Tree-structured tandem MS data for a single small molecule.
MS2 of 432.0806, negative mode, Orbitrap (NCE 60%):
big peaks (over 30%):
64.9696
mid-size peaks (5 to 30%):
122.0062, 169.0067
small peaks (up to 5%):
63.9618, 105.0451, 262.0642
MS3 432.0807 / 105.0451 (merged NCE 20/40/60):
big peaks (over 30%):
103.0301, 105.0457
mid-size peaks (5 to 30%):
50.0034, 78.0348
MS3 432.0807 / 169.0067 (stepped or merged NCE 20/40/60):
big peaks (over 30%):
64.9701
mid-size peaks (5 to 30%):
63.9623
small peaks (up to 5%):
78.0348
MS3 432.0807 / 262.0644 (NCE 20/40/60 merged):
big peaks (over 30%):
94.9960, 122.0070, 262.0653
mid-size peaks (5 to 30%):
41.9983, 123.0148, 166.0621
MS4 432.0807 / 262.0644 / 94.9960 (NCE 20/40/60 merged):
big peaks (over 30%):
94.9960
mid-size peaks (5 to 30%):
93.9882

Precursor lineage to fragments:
C18H18N5O4S2-, minus C12H13N3O4S2 gives C6H5N2-
C18H18N5O4S2-, minus C12H13N3O2S gives C6H5N2O2S-
What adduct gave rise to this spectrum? [M-H]-. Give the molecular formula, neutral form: C18H19N5O4S2. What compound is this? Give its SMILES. Cc1sc(-c2nnc(C(=O)N3CCCC3)o2)cc1S(=O)(=O)NCc1cccnc1. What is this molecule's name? 2-METHYL-N-[(PYRIDIN-3-YL)METHYL]-5-[5-(PYRROLIDINE-1-CARBONYL)-1,3,4-OXADIAZOL-2-YL]THIOPHENE-3-SULFONAMIDE.
